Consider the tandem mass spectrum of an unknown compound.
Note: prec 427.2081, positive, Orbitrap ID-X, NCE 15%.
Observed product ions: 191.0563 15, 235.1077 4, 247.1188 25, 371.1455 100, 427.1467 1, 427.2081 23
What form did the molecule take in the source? [M+H]+
Which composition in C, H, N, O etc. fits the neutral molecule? C21H26N6O4
What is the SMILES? CC(C)(C)n1ncc2c(=O)n(CCC(=O)N3CCN(C(=O)c4ccco4)CC3)cnc21
